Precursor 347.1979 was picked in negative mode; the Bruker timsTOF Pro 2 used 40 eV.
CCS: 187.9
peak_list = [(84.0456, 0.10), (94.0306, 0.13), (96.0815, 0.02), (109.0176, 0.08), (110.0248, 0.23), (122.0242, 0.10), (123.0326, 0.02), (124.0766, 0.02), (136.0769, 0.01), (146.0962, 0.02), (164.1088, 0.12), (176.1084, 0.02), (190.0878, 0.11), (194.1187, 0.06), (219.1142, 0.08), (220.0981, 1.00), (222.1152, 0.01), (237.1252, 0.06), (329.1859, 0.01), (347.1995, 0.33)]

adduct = [M-H]-
formula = C19H28N2O4
rdbe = 7
smiles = C1COCCC12CC2NC(=O)C1CC1C(=O)NC1CC12CCOCC2
name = (1R,2S)-N1,N2-bis({6-oxaspiro[2.5]octan-1-yl})cyclopropane-1,2-dicarboxamide
